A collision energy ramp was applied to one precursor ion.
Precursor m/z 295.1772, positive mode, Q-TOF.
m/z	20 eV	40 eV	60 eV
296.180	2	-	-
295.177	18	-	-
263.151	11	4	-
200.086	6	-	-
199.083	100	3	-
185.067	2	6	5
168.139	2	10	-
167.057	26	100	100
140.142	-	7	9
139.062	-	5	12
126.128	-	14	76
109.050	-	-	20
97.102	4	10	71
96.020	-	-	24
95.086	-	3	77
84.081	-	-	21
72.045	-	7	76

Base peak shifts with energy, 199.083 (C7H11N4O3+) first, then 167.057 (C6H7N4O2+) at the top of the ramp.
ADDUCT	[M+H]+
FORMULA	C14H22N4O3
SMILES	COC(=O)c1ncn(CC(=O)N(C)C2CCCCC2C)n1
